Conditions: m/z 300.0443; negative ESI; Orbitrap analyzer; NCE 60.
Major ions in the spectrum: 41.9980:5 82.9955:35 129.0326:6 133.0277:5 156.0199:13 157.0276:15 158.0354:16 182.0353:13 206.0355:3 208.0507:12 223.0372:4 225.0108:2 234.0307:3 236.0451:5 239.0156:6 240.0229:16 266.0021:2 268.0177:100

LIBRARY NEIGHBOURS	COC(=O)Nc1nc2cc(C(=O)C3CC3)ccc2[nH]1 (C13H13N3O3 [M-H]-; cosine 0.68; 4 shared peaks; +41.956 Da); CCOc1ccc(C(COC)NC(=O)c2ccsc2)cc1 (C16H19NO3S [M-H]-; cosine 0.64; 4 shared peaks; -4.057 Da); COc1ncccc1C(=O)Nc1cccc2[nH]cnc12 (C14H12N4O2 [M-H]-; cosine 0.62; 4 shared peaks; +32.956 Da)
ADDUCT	[M-H]-
FORMULA	C14H11N3O3S
PRECURSOR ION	C14H10N3O3S-
FRAGMENTS	268.0177 C13H6N3O2S-; 240.0229 C12H6N3OS-; 158.0354 C8H4N3O-; 157.0276 C8H3N3O-; 156.0199 C8H2N3O-; 82.9955 C4H3S-; 41.9980 CNO-
NEUTRAL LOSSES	CH4O (methanol) to 268.0177
DIAGNOSTIC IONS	41.9980 = cyanate
NAME	nocodazole
SMILES	COC(=O)Nc1nc2ccc(C(=O)c3cccs3)cc2[nH]1
